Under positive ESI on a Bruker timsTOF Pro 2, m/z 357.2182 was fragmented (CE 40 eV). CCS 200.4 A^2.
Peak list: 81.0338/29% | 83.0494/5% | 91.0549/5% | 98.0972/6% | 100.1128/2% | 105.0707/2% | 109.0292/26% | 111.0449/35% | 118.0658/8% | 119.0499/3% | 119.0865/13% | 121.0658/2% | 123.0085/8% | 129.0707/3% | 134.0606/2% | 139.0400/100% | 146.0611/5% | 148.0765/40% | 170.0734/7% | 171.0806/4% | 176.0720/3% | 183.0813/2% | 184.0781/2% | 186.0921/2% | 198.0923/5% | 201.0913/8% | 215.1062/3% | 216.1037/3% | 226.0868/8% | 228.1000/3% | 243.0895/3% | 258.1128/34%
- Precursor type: [M+H]+
- What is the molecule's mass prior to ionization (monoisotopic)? 356.2100
- Precursor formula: C21H29N2O3+
- Peak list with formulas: 258.1128 C15H16NO3+; 148.0765 C9H10NO+; 139.0400 C7H7O3+; 123.0085 C6H3O3+; 118.0658 C8H8N+; 111.0449 C6H7O2+; 109.0292 C6H5O2+; 81.0338 C5H5O+
- formula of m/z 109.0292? C6H5O2+
- Going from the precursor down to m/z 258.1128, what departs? C6H13N
- Fingerprint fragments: 91.0549 = benzyl/tropylium
- Which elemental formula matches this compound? C21H28N2O3
- Calc. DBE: 9
- Can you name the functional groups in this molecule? amide, methoxy, tertiary amine, benzene ring, piperidine, furan
- Any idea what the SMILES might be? COCc1ccc(C(=O)NCc2ccc(CN3CCCCC3C)cc2)o1
